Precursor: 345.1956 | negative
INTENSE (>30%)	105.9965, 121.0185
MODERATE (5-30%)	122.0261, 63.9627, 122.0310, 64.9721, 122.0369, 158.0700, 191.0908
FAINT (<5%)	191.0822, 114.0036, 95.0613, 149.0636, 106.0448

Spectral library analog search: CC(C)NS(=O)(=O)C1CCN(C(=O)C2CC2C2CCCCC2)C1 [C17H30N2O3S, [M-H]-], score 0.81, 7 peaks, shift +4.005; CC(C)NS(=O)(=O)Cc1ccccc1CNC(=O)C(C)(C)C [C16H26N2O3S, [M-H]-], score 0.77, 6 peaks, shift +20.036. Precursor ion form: [M-H]-. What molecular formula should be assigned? C15H30N4O3S. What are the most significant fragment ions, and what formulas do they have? 114.0036 C4H4NOS-, 105.9965 C2H4NO2S-, 64.9721 HO2S-, 63.9627 O2S-. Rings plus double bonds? 3. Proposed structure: C1(NC(=O)N2CCC(S(=O)(=O)NC(C)C)C2)CCC(N(C)C)C1. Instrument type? Bruker timsTOF Pro 2. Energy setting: 60 eV. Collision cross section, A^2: 196.0.
